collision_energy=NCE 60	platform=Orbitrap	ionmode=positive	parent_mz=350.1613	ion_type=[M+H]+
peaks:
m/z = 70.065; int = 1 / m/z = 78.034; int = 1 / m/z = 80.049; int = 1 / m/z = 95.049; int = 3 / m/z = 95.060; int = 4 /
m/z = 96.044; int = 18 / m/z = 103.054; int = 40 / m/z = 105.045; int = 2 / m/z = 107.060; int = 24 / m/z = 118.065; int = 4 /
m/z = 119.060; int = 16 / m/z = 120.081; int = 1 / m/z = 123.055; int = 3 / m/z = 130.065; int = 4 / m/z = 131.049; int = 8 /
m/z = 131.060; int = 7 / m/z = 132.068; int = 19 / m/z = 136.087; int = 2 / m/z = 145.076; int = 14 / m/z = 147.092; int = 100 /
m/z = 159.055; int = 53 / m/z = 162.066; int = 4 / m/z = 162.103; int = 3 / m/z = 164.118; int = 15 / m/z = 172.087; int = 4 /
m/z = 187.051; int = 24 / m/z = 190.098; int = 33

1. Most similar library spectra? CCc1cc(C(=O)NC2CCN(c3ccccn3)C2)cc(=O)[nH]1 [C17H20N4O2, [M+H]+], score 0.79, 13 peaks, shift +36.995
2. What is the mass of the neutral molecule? 349.1539
3. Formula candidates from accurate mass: C19H19N5O2 (+0.4 ppm), C14H22F3N5S (-2.2 ppm), C9H25F2N7OS2 (+2.9 ppm), C18H23NO6 (+4.3 ppm), C17H24N3O3P (-4.3 ppm); 27 CHNOPSFCl formulas within 5 ppm
4. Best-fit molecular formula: C19H19N5O2
5. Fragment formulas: 190.098 C10H12N3O+; 187.051 C10H7N2O2+; 159.055 C9H7N2O+; 147.092 C9H11N2+; 132.068 C8H8N2+; 119.060 C7H7N2+; 107.060 C6H7N2+; 96.044 C5H6NO+
6. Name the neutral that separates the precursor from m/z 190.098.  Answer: C9H8N2O
7. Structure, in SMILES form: O=C(Cc1n[nH]c(=O)c2ccccc12)NC1CCN(c2ccccn2)C1
